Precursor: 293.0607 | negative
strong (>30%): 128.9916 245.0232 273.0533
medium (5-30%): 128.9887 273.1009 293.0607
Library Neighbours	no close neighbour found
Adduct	[M-H]-
Candidate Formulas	C13H12ClFN4O (-1.3 ppm), C17H6N6 (+8.8 ppm), C13H11FN2O5 (+9.4 ppm); 56 CHNOPSFCl formulas within 10 ppm
Formula	C13H12ClFN4O
Smiles	O=C(Nc1nnc2n1CCCC2)c1c(F)cccc1Cl
Instrument	Bruker timsTOF Pro 2
Collision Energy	20 eV
Ccs	166.8
